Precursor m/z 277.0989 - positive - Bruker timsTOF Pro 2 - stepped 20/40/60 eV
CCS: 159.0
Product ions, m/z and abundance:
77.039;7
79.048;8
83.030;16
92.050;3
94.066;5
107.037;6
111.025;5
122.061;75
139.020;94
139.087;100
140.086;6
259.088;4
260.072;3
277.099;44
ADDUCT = [M+H]+
FORMULA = C14H13FN2O3
GROUPS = amide; phenol; methoxy; benzene ring; pyridine; aryl fluoride
SMILES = COc1cccc(CNC(=O)c2c(O)cccc2F)n1
